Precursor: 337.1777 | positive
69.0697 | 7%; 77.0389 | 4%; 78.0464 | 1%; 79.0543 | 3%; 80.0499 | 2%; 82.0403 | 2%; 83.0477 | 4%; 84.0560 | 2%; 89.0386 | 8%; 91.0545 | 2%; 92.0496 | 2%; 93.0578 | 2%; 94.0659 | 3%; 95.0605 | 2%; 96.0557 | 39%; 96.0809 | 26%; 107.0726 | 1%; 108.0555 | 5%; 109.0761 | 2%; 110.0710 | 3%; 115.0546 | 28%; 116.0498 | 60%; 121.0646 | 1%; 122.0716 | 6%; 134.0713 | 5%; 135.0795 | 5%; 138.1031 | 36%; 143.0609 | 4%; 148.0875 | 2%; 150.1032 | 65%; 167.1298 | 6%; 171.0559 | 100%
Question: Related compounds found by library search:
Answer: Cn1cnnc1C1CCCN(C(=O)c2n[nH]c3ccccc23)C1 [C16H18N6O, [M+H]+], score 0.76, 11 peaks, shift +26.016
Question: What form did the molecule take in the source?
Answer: [M+H]+
Question: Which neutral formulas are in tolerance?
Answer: C18H20N6O (+1.7 ppm), C17H24F4O2 (-2.4 ppm), C17H24N2O5 (+5.7 ppm), C20H26F2S (-5.7 ppm), C19H25FO4 (-9.7 ppm); 41 CHNOPSFCl formulas within 10 ppm
Question: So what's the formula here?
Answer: C18H20N6O
Question: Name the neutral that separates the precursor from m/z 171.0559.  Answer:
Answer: C8H14N4
Question: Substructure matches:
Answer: amide, benzene ring, pyrazole
Question: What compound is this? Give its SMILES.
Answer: O=C(NCc1nnc2n1CCCCC2)c1cc(-c2ccccc2)[nH]n1
Question: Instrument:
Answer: Bruker timsTOF Pro 2
Question: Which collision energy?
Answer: 60 eV
Question: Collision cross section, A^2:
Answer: 189.1
